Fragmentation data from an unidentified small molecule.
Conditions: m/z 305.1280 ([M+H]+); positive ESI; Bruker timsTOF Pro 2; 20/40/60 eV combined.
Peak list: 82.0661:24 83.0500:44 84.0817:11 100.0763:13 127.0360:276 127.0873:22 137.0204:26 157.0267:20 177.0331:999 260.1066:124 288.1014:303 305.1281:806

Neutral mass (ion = [M+H]+): 305.1280 - 1.0073 = 304.1207 Da.
My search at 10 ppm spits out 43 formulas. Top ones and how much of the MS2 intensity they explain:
C9H22F2N4OS2 +1.4 ppm, 78%
C14H16F4N2O +2.8 ppm, 96%
C12H13FN8O +3.6 ppm, 80%
Fragment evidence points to C14H16F4N2O; deviation +2.8 ppm, 6 rings plus double bonds.
The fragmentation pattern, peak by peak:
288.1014 C14H14F4NO+, loss of ammonia (H3N)
260.1066 C13H14F4N+, loss of formamide (or NH3 + CO) (CH3NO)
83.0500 C5H7O+, loss of C9H10F4N2
The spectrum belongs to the C14H16F4N2O compound CC1CN(Cc2cc(C(F)(F)F)ccc2F)CC1C(N)=O.
